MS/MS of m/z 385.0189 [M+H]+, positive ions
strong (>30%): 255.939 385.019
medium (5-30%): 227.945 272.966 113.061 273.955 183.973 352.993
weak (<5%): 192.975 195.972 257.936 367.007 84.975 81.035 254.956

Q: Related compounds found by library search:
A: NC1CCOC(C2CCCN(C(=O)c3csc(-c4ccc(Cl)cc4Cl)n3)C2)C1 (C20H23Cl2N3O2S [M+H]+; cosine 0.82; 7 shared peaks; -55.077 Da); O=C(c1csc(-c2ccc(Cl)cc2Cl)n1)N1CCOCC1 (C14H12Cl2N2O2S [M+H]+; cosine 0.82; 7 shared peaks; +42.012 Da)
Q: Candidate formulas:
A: C14H19Cl2O4PS (-0.6 ppm), C19H7ClF2N2O3 (+0.8 ppm), C10H17ClF3N2O2PS2 (+1.7 ppm), C16H11Cl2F5O (+2.4 ppm), C16H14Cl2N2O3S (+3.7 ppm); 222 CHNOPSFCl formulas within 10 ppm
Q: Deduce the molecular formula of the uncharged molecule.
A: C16H14Cl2N2O3S
Q: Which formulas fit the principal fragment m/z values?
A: 352.993 C15H11Cl2N2O2S+; 272.966 C10H7Cl2N2OS+; 255.939 C10H4Cl2NOS+; 227.945 C9H4Cl2NS+; 113.061 C6H9O2+
Q: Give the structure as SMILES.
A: c1ccc(Cl)c(-c2nc(C(=O)NC3CC(C(=O)OC)C3)cs2)c1Cl
Q: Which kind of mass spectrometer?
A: Bruker timsTOF Pro 2
Q: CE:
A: 20/40/60 eV combined
